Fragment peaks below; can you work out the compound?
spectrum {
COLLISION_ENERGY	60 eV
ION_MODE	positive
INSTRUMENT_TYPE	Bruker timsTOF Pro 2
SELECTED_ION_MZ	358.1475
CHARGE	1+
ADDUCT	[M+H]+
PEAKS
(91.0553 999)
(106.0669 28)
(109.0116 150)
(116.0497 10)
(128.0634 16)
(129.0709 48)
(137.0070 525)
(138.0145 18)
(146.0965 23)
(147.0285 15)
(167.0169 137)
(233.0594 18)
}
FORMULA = C20H23NO3S
GROUPS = amide, alcohol, benzene ring, thiophene
SMILES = O=C(c1cc2c(s1)CCOC2)N(Cc1ccccc1)CC1(CO)CC1
